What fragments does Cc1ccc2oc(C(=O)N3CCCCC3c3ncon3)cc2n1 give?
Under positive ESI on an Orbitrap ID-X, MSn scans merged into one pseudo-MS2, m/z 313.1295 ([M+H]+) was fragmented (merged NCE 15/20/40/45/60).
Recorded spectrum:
major (> 30 %): [160.0393 [C9H6NO2+], 313.1295 [C16H17N4O3+]]
moderate (5–30 %): [51.0229 [C4H3+], 53.0385 [C4H5+], 77.0385, 95.0491 [C6H7O+], 104.0494 [C7H6N+], 134.0600 [C8H8NO+]]
